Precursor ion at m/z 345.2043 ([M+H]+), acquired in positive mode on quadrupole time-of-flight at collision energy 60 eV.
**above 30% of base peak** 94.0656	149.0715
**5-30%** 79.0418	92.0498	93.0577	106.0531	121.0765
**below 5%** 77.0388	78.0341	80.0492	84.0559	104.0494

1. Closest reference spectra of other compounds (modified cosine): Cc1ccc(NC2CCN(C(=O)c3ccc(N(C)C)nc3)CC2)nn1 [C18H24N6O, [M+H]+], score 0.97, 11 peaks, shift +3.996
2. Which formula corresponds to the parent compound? C17H24N6O2
3. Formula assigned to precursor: C17H25N6O2+
4. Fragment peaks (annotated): 149.0715 C8H9N2O+; 121.0765 C7H9N2+; 106.0531 C6H6N2+; 94.0656 C6H8N+; 79.0418 C5H5N+
5. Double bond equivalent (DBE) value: 9
6. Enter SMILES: CN(C)c1ccc(C(=O)NCC2CC(c3nncn3C)CC2O)cn1
